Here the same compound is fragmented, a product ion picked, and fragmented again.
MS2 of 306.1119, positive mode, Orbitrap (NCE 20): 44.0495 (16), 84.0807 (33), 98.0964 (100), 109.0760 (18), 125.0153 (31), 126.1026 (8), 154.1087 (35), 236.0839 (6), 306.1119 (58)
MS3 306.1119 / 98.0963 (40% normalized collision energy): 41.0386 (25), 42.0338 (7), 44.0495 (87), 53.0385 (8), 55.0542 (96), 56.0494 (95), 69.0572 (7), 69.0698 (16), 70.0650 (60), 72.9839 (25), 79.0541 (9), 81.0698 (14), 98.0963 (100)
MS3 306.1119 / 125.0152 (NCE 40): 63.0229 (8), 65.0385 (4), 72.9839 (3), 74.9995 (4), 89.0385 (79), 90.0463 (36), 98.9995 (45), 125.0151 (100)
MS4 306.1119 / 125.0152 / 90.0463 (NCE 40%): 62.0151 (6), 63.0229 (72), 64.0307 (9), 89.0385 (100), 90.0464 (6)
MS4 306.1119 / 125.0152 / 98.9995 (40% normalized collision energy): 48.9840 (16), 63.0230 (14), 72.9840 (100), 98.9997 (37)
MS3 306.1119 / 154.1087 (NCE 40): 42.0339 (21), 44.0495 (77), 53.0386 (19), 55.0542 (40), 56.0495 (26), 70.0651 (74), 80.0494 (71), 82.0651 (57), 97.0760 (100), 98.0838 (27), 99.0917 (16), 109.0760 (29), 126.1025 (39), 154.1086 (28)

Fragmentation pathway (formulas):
C14H17ClN5O+, minus C8H5ClN4O gives C6H12N+
C14H17ClN5O+, minus C7H11N5O gives C7H6Cl+, minus Cl gives C7H6+
C14H17ClN5O+, minus C7H11N5O gives C7H6Cl+, minus C2H2 gives C5H4Cl+
C14H17ClN5O+, minus C8H5ClO gives C6H12N5+
Question: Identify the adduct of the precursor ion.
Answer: [M+H]+
Question: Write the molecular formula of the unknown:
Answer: C14H16ClN5O
Question: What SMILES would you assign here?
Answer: O=C(Cc1cccc(Cl)c1)N1CCCC(c2nn[nH]n2)C1
